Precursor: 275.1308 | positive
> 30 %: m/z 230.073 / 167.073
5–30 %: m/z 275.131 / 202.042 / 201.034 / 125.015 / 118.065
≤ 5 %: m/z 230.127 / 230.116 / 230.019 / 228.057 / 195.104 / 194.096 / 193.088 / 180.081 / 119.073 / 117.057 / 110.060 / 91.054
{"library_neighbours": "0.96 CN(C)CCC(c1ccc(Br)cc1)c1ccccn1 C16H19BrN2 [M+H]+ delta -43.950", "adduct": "[M+H]+", "formula": "C16H19ClN2", "neutral_losses": "C2H7N (dimethylamine or ethylamine) to 230.073", "groups": "tertiary amine, benzene ring, pyridine, aryl chloride", "name": "Dexchlorpheniramine", "smiles": "CN(C)CCC(c1ccc(Cl)cc1)c1ccccn1", "instrument": "Orbitrap ID-X", "collision_energy": "NCE 15/20/60 merged"}
